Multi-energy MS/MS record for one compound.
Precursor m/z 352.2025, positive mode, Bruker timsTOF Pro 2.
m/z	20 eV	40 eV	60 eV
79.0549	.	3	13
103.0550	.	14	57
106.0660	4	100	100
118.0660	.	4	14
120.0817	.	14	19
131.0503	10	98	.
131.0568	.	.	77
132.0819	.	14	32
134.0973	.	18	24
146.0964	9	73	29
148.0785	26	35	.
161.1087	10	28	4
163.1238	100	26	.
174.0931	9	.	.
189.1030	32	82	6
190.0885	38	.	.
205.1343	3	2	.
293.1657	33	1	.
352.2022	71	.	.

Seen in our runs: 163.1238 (C10H15N2+) tops the low-energy scan, 106.0660 (C7H8N+) tops the high-energy scan.
- What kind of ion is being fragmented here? [M+H]+
- Molecular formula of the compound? C21H25N3O2
- SMILES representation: CC(=O)NC(CC(=O)N1CCN(C)c2ccccc2C1)c1ccccc1
